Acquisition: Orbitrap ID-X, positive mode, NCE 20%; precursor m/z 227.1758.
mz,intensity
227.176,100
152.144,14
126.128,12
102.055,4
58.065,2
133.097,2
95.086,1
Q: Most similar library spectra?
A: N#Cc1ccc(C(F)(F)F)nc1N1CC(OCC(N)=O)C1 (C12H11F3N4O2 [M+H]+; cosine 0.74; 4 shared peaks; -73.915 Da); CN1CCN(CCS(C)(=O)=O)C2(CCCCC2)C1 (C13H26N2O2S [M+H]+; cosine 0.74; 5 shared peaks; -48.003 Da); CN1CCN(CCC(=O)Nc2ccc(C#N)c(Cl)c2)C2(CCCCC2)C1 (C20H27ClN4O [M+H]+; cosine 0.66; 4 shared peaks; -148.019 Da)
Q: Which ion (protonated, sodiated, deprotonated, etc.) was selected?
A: [M+H]+
Q: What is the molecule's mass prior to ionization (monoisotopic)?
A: 226.1681
Q: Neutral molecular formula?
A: C12H22N2O2
Q: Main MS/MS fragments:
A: 152.144 C10H18N+; 126.128 C8H16N+; 102.055 C4H8NO2+
Q: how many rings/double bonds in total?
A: 3
Q: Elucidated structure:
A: CN1CCN(CC(=O)O)C2(CCCCC2)C1
